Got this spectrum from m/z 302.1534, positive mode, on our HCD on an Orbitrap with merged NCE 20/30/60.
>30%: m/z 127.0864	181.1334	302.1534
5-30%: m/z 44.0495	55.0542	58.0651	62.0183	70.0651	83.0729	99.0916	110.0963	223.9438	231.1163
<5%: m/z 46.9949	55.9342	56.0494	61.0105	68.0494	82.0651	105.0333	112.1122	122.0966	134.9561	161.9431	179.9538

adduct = [M+H]+
formula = C13H23N3O3S
fragments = 231.1163 C10H19N2O2S+; 181.1334 C10H17N2O+; 127.0864 C6H11N2O+; 110.0963 C7H12N+; 99.0916 C5H11N2+; 62.0183 C2H6S+; 58.0651 C3H8N+; 44.0495 C2H6N+
diagnostic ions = 70.0651 = pyrrolinium (proline/pyrrolidine immonium)
groups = lactam, tertiary amine, sulfonamide, piperidine
smiles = CN1CCC(N2CCC(NS(=O)(=O)C3CC3)CC2)C1=O
